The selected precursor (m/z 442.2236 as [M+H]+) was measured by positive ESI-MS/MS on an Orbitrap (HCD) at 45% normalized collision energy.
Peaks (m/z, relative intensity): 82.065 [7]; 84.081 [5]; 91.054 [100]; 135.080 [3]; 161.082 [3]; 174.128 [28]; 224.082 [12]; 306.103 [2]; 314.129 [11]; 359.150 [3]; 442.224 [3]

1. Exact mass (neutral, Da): 441.2165
2. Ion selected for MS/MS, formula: C26H28N5O2+
3. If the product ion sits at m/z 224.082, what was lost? C13H18N2O
4. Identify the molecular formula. C26H27N5O2
5. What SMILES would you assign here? O=C(Cn1c(=O)n(-c2ccccc2)c2ncccc21)NC1CCN(Cc2ccccc2)CC1
6. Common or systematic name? N-(1-BENZYLPIPERIDIN-4-YL)-2-{2-OXO-3-PHENYL-1H,2H,3H-IMIDAZO[4,5-B]PYRIDIN-1-YL}ACETAMIDE
